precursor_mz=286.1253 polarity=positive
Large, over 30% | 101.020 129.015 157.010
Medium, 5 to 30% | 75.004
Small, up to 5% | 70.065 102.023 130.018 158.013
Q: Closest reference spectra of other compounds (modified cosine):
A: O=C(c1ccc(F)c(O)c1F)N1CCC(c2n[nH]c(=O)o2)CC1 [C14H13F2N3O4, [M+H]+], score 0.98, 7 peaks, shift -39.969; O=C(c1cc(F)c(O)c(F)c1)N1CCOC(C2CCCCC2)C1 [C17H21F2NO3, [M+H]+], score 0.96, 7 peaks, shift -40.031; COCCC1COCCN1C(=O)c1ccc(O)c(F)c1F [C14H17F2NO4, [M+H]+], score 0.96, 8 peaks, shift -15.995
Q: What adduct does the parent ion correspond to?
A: [M+H]+
Q: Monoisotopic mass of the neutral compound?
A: 285.1176
Q: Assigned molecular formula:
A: C14H17F2NO3
Q: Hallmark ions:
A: 70.065 = pyrrolinium (proline/pyrrolidine immonium)
Q: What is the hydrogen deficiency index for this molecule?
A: 6
Q: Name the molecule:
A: 2,6-difluoro-4-[2-(3-hydroxypropyl)pyrrolidine-1-carbonyl]phenol
Q: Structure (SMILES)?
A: O=C(c1cc(F)c(O)c(F)c1)N1CCCC1CCCO
Q: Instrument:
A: Bruker timsTOF Pro 2
Q: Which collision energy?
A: 60 eV
Q: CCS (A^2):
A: 162.4
